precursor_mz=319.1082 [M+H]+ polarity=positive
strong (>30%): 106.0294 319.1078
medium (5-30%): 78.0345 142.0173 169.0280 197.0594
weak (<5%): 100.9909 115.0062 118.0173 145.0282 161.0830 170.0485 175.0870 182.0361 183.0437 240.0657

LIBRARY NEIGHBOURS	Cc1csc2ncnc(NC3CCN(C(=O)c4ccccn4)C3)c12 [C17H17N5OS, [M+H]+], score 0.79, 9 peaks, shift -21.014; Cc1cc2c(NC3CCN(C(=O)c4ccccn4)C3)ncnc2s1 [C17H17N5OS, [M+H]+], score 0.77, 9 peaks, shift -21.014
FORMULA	C14H15ClN6O
FRAGMENTS	169.0280 C6H6ClN4+; 106.0294 C6H4NO+; 78.0345 C5H4N+
GROUPS	amide, pyridine, pyrrolidine, pyrimidine, aryl chloride
SMILES	Nc1ncnc(NC2CCN(C(=O)c3cccnc3)C2)c1Cl
INSTRUMENT	Bruker timsTOF Pro 2
COLLISION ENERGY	stepped 20/40/60 eV
